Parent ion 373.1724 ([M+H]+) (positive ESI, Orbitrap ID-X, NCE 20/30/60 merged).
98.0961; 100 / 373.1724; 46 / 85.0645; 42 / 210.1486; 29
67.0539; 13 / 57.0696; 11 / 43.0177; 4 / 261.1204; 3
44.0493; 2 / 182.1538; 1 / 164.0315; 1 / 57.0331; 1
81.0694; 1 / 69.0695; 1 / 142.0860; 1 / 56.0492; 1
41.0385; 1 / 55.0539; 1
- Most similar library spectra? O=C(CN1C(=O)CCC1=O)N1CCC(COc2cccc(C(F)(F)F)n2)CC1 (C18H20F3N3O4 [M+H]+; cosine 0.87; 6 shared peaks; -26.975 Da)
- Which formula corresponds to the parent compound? C18H23F3N2O3
- Diagnostic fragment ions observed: 57.0696 = butyl cation
- Structure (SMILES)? O=C(C1CCCCO1)N1CCC(COc2cccc(C(F)(F)F)n2)CC1
